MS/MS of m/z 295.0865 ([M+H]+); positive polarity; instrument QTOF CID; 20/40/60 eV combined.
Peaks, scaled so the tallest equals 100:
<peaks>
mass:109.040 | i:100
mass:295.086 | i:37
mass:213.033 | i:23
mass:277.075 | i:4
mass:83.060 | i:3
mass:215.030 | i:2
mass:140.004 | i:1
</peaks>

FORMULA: C12H14N4O3S
SMILES: CCc1nc(NC(=O)c2ccnn2C)sc1C(=O)OC
